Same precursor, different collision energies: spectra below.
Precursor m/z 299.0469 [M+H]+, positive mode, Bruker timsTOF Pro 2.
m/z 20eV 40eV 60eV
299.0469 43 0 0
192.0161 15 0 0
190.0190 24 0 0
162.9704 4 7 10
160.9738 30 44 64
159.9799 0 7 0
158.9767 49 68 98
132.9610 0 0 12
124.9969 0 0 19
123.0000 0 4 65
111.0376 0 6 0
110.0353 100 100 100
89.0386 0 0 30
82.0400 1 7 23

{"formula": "C12H12Cl2N4O", "smiles": "CN(Cc1ccc(Cl)c(Cl)c1)C(=O)Nc1cn[nH]c1"}
